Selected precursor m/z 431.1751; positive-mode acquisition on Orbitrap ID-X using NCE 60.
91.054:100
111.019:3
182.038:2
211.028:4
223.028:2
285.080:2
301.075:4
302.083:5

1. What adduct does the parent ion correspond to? [M+H]+
2. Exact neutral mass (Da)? 430.1675
3. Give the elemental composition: C21H26N4O4S
4. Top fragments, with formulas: 301.075 C14H13N4O2S+, 211.028 C7H7N4O2S+, 91.054 C7H7+
5. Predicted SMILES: CCCCCOC(=O)CSc1nc2c(c(=O)n(Cc3ccccc3)c(=O)n2C)n1C
